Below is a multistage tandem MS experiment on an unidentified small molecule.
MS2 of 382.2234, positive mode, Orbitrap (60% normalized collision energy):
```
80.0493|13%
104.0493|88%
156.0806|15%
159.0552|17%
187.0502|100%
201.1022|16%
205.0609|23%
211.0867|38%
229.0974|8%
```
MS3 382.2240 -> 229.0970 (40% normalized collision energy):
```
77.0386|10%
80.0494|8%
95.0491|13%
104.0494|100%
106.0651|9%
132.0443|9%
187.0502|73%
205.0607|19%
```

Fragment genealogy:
C21H28N5O2+ -(C8H15N3)-> C13H13N2O2+
Q: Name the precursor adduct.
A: [M+H]+
Q: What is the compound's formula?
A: C21H27N5O2
Q: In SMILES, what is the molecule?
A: CCCOc1cn(-c2ccccc2)nc1C(=O)Nc1cc(C)nn1C(C)(C)C
